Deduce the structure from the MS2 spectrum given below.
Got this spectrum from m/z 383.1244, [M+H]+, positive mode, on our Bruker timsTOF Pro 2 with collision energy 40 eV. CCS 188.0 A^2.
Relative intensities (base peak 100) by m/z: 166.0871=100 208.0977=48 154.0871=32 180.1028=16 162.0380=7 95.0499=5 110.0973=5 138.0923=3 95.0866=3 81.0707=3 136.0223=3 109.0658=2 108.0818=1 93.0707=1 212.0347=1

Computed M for [M+H]+: 383.1244 - 1.0073 = 382.1171
formula_candidates=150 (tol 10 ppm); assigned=C18H20F2N2O3S; error=+2.2 ppm; rdbe=9
Given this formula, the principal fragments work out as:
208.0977 C11H14NO3+, loss of C7H7F2NS
110.0973 C7H12N+, loss of C11H9F2NO3S
95.0866 C7H11+, loss of C11H10F2N2O3S
81.0707 C6H9+, loss of C12H12F2N2O3S
These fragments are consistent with N-{2-[(difluoromethyl)sulfanyl]phenyl}-3-(1,3-dioxo-octahydro-1H-isoindol-2-yl)propanamide, C18H20F2N2O3S (O=C(CCN1C(=O)C2CCCCC2C1=O)Nc1ccccc1SC(F)F).
